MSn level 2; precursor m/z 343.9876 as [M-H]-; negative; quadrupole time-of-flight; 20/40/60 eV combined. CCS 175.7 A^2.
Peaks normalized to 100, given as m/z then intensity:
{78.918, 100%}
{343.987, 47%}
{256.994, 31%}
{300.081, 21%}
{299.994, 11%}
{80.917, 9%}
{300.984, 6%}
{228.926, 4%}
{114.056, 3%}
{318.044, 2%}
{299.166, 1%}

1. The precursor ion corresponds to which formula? C11H11BrN3O5-
2. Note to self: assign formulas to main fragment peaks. 228.926 C6H2BrN2O3-; 114.056 C5H8NO2-; 78.918 Br-
3. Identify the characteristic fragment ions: 78.918 = bromide
4. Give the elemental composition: C11H12BrN3O5
5. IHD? 7
6. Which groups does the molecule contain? carboxylic acid; amide; pyrrolidine; pyrimidine; aryl bromide
7. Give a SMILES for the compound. C1CN(C(=O)Cn2cc(Br)c(=O)[nH]c2=O)CC1C(=O)O
